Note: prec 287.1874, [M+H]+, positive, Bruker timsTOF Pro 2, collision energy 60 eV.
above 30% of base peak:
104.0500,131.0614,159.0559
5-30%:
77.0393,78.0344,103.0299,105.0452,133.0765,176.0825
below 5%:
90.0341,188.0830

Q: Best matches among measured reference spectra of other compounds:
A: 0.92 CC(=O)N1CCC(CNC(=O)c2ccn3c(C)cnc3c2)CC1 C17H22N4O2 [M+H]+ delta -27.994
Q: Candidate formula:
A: C16H22N4O
Q: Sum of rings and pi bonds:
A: 8
Q: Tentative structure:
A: n1cc(C)n2ccc(C(=O)NCC3(C)CCCNC3)cc12
